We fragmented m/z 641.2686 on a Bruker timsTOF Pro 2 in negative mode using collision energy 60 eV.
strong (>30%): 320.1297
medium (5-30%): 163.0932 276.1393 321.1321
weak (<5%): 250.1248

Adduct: [2M-H]-
Formula: C17H20FNO4
Fragments: 163.0932 C11H12F-
Smiles: O=C(O)C1CN(C(=O)C2(c3cccc(F)c3)CCCC2)CCO1
Name: 4-[1-(3-fluorophenyl)cyclopentanecarbonyl]morpholine-2-carboxylic acid
